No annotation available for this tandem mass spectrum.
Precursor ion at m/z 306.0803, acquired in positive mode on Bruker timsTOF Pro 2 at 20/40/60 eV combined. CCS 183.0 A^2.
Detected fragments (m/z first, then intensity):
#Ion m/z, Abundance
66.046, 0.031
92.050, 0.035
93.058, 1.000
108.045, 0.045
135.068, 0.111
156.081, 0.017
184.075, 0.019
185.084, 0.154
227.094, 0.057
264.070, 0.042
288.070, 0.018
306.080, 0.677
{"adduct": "[M+H]+", "neutral_mass": "305.0722", "precursor_ion": "C15H16NO4S+", "fragments": "185.084 C12H11NO+; 135.068 C8H9NO+; 93.058 C6H7N+", "formula": "C15H15NO4S", "rdbe": "9", "groups": "amide, benzene ring", "name": "N-[4-(4-methanesulfonylphenoxy)phenyl]acetamide", "smiles": "c1cc(NC(C)=O)ccc1Oc1ccc(S(C)(=O)=O)cc1"}
